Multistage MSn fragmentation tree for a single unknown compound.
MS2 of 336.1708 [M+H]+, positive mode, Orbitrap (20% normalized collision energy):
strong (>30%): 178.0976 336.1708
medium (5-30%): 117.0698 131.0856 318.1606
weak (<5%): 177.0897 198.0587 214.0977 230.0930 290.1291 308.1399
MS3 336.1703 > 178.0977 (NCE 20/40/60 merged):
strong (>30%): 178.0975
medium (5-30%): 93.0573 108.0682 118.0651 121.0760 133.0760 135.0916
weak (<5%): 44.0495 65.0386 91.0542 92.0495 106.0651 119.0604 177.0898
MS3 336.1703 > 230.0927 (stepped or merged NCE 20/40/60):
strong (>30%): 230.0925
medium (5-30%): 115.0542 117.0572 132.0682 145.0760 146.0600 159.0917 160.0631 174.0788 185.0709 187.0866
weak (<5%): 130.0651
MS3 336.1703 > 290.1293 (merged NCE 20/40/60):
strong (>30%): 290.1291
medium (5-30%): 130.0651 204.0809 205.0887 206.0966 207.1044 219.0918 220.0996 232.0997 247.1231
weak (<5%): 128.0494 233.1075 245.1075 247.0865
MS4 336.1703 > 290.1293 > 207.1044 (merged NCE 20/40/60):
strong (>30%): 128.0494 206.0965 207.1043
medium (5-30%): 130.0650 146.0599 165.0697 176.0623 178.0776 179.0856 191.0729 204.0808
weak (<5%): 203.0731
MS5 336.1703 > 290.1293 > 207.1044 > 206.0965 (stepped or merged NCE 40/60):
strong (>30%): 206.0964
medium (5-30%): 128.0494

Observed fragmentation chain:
C20H22N3O2+ -(C11H10O)-> C9H12N3O+
C20H22N3O2+ -(C8H10)-> C12H12N3O2+
C20H22N3O2+ -(C2H6O)-> C18H16N3O+ -(C3H3N2O)-> C15H13N+ -(H)-> C15H12N+
1. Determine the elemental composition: C20H21N3O2
2. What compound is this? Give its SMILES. O=C1NCCN1c1cccc(NC(=O)C2(c3ccccc3)CCC2)c1
